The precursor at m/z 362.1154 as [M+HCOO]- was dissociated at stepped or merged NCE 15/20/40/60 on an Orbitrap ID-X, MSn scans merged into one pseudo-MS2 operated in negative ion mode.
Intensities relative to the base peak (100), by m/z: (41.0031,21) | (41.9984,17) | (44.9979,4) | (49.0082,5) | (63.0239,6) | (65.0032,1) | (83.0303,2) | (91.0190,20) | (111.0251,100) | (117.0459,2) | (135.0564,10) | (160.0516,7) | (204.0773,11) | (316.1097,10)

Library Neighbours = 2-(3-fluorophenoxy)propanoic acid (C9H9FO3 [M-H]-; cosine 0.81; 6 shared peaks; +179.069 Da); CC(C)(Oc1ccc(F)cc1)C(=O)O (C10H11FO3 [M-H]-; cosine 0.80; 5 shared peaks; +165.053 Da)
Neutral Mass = 317.1176
Candidate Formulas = C8H20FN5O5S (+0.9 ppm), C16H16FN3O3 (-1.2 ppm), C10H24ClN3O4S (-1.3 ppm), C11H25ClFN3S2 (+3.0 ppm); 27 CHNOPSFCl formulas within 5 ppm
Formula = C16H16FN3O3
Precursor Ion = C17H17FN3O5-
Fragments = 316.1097 C16H15FN3O3-, 204.0773 C10H10N3O2-, 160.0516 C8H6N3O-, 135.0564 C7H7N2O-, 111.0251 C6H4FO-, 91.0190 C6H3O-, 41.9984 CNO-, 41.0031 C2HO-
Neutral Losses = CH2O2 (formic acid from the adduct) to 316.1097
Smiles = NC(=O)c1cccc(NC(=O)NCCOc2ccc(F)cc2)c1
